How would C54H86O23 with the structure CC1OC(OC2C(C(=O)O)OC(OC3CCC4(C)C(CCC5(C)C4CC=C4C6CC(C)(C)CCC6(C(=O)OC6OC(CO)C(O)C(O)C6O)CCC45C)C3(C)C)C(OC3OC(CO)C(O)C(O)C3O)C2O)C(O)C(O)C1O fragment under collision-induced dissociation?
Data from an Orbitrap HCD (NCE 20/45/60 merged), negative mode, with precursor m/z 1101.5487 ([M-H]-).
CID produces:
+++ 30-100%: 71.0134 [C3H3O2-] 85.0291 [C4H5O2-] 113.0240 [C5H5O3-]. ++ 5-30%: 75.0083 [C2H3O3-] 95.0134 [C5H3O2-] 99.0084 [C4H3O3-] 101.0240 [C4H5O3-].
